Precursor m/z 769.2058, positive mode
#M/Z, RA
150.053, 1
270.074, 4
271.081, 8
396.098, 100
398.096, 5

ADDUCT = [2M+Na]+
NEUTRAL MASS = 373.1081
FORMULA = C20H20ClNO4
PRECURSOR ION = C40H40Cl2N2NaO8+
RDBE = 11
SMILES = O=C(O)C1CCN(C(=O)c2ccccc2OCc2ccc(Cl)cc2)CC1
INSTRUMENT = Bruker timsTOF Pro 2
COLLISION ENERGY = 20/40/60 eV combined
CCS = 251.4
